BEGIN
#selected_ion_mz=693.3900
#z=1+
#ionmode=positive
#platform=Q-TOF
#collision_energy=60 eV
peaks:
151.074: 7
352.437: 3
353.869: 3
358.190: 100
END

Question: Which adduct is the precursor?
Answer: [2M+Na]+
Question: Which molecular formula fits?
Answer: C21H25N3O
Question: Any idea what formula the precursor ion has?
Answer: C42H50N6NaO2+
Question: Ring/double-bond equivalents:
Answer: 11
